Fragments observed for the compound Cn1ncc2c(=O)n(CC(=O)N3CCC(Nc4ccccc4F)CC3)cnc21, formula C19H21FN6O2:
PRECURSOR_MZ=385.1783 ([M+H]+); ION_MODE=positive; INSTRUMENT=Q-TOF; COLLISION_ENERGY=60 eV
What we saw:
{"mzs": [133.051, 134.041, 136.051, 163.062],
 "intensities": [100, 16, 3, 55],
 "label": ["C6H5N4+", "C8H5FN+", "", "C7H7N4O+"]}
CCS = 184.2
